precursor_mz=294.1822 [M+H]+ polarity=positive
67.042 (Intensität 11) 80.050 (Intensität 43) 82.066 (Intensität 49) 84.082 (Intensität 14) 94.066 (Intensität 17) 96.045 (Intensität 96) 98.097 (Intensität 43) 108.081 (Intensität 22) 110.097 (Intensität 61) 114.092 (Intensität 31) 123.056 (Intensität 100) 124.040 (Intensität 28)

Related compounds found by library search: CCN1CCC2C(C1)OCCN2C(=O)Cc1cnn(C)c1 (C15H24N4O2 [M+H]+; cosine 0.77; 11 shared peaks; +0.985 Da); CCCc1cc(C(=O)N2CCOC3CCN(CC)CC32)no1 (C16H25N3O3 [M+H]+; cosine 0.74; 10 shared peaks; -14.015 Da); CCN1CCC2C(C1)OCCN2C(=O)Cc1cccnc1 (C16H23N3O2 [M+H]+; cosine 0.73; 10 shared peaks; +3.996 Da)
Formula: C15H23N3O3
For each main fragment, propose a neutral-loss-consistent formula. 123.056 C6H7N2O+; 110.097 C7H12N+; 96.045 C5H6NO+
Identify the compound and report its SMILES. CCN1CCC2OCCN(C(=O)Cc3cc(C)on3)C2C1
MS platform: Bruker timsTOF Pro 2
CE: 60 eV
CCS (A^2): 167.2
